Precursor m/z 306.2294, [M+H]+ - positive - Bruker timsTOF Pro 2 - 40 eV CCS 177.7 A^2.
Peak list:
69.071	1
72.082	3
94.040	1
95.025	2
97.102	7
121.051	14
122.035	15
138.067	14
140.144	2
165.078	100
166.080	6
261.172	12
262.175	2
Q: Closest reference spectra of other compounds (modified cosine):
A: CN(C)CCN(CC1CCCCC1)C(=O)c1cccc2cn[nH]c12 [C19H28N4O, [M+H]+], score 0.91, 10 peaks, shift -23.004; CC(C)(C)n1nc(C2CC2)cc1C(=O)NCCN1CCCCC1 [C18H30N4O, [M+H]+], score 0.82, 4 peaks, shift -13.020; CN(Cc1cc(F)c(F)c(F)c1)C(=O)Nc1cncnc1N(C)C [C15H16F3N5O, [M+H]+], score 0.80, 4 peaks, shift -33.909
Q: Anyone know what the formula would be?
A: C16H27N5O
Q: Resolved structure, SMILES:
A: CN(C)CCN(CC1CCCCC1)C(=O)c1cncnc1N
